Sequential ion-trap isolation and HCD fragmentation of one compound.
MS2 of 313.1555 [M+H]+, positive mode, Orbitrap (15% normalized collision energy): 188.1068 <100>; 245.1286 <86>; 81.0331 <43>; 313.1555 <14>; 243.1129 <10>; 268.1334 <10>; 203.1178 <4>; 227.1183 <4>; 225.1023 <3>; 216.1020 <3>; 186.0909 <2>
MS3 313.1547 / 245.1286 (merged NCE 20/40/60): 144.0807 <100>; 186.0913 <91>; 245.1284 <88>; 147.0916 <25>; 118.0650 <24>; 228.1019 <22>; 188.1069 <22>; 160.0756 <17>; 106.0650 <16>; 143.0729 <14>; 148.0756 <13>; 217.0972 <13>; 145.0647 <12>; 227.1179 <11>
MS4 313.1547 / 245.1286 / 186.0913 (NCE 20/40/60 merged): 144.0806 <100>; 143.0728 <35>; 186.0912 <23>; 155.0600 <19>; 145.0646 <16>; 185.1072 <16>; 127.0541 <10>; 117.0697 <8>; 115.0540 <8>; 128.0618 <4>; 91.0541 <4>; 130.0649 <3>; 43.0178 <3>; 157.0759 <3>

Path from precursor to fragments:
C18H21N2O3+, minus C4H4O gives C14H17N2O2+, minus C2H5NO gives C12H12NO+
Question: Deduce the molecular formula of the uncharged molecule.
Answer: C18H20N2O3
Question: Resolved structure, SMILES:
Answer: CC(=O)Nc1ccc(C2(C(=O)NCc3ccco3)CCC2)cc1
Question: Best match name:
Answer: 1-(4-ACETAMIDOPHENYL)-N-[(FURAN-2-YL)METHYL]CYCLOBUTANE-1-CARBOXAMIDE
